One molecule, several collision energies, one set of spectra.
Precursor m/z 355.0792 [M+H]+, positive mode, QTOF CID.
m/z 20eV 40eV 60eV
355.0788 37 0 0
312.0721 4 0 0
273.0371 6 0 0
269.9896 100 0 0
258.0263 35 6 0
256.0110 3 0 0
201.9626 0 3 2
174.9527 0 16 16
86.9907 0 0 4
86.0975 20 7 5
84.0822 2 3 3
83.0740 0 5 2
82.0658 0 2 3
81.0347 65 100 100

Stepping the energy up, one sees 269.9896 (C10H8NO4S2+) lose its lead to 81.0347 (C5H5O+).
1. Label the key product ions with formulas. 269.9896 C10H8NO4S2+, 258.0263 C10H12NO3S2+, 174.9527 C5H3O3S2+, 86.0975 C5H12N+, 81.0347 C5H5O+
2. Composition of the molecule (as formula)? C15H18N2O4S2
3. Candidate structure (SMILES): c1cc(CNC(=O)c2sccc2S(=O)(=O)N2CCCCC2)co1
